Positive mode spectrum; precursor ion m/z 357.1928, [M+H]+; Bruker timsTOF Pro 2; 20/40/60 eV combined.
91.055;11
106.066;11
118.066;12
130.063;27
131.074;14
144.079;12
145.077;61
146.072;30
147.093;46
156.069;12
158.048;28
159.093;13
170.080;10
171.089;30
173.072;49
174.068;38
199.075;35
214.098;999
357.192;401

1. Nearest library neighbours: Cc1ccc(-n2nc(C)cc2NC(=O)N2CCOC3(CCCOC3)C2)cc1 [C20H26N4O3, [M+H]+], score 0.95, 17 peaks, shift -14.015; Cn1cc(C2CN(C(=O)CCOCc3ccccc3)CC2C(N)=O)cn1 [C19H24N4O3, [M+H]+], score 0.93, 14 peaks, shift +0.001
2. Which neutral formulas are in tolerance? C19H24N4O3 (+1.9 ppm), C13H25N8O2P (+4.8 ppm), C14H30FN2O5P (-5.9 ppm); 50 CHNOPSFCl formulas within 10 ppm
3. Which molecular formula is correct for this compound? C19H24N4O3
4. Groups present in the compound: urea; benzene ring; morpholine; pyrazole
5. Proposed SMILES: Cc1ccc(-n2nc(C)cc2NC(=O)N2CCOC3(CCOC3)C2)cc1
6. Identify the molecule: N-[3-methyl-1-(4-methylphenyl)-1H-pyrazol-5-yl]-2,6-dioxa-9-azaspiro[4.5]decane-9-carboxamide
